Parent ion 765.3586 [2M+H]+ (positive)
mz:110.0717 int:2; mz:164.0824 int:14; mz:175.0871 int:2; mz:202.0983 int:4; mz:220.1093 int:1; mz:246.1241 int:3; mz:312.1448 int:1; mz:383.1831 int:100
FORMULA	C19H22N6O3
FRAGMENTS	383.1831 C19H23N6O3+; 202.0983 C11H12N3O+; 164.0824 C8H10N3O+
GROUPS	amide, lactam, pyridine, pyrrolidine, pyrazole
SMILES	Cn1cc(N2CCC(NC(=O)c3cccc(C(=O)N4CCCC4)n3)C2=O)cn1
INSTRUMENT	Bruker timsTOF Pro 2
COLLISION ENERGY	20/40/60 eV combined
CCS	263.3
